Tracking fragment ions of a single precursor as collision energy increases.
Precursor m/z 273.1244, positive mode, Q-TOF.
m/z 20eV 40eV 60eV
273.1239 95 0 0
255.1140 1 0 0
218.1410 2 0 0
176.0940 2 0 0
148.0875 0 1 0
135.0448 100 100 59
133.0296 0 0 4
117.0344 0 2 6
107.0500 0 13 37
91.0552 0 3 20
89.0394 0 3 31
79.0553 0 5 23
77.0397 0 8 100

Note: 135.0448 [C8H7O2+] is the top peak at low CE, replaced by 77.0397 [C6H5+] once the energy is high.
1. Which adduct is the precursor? [M+H]+
2. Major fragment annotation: 135.0448 C8H7O2+; 107.0500 C7H7O+; 91.0552 C7H7+; 89.0394 C7H5+; 79.0553 C6H7+; 77.0397 C6H5+
3. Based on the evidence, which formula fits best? C15H16N2O3
4. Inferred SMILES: c1ccc(C(=O)O)cc1Cn1cnc(C(C)C)cc1=O
5. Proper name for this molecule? 3-{[6-oxo-4-(propan-2-yl)-1,6-dihydropyrimidin-1-yl]methyl}benzoic acid
